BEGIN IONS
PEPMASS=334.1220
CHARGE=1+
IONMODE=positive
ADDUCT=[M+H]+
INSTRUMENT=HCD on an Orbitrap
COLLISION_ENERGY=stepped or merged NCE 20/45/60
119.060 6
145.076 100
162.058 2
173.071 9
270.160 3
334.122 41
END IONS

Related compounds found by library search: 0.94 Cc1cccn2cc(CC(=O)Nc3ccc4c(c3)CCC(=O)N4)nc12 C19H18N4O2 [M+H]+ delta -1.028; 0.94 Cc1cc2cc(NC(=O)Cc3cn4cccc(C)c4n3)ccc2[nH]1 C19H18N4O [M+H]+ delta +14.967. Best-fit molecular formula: C16H19N3O3S. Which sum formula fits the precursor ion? C16H20N3O3S+. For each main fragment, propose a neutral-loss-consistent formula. 173.071 C10H9N2O+, 145.076 C9H9N2+, 119.060 C7H7N2+. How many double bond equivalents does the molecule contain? 9. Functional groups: amide; sulfone; pyridine; pyrrolidine; imidazole. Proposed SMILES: Cc1cccn2cc(CC(=O)N3CC4CS(=O)(=O)CC4C3)nc12.
